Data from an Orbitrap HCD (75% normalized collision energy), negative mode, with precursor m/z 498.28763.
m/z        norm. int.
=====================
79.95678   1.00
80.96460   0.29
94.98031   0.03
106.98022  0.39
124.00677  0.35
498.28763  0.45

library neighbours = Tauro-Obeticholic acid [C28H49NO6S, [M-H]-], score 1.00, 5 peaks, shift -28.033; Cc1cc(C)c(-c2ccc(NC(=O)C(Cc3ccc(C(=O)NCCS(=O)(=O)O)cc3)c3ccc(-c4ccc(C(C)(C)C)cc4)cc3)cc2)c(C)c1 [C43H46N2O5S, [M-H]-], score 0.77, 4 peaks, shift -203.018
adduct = [M-H]-
candidate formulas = C24H44F3NO4S (+1.2 ppm), C27H41ClF3N3 (+1.6 ppm), C26H45NO6S (-3.7 ppm); 50 CHNOPSFCl formulas within 5 ppm
formula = C26H45NO6S
fragments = 124.00677 C2H6NO3S-; 106.98022 C2H3O3S-; 80.96460 HO3S-; 79.95678 O3S-
class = Bile acids, alcohols and derivatives
np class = Terpenoids > Steroids > Cholane steroids
groups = amide, alcohol, sulfonic acid, steroid-type tetracycle
smiles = CC(CCC(=O)NCCS(=O)(=O)O)C1CCC2C3C(O)CC4CC(O)CCC4(C)C3CCC12C
main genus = Homo
